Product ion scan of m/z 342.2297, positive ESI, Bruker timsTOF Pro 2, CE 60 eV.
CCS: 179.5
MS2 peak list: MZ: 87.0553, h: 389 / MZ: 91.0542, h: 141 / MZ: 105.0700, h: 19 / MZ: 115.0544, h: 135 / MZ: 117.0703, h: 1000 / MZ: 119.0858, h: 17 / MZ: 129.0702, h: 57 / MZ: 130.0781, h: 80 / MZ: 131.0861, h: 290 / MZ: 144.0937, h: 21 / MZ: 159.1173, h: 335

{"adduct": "[M+H]+", "precursor_ion": "C19H28N5O+", "diagnostic_ions": "91.0542 = benzyl/tropylium", "formula": "C19H27N5O", "rdbe": "9", "smiles": "CCc1nncn1CCNC(=O)NC(C)c1ccc2c(c1)CCCC2"}
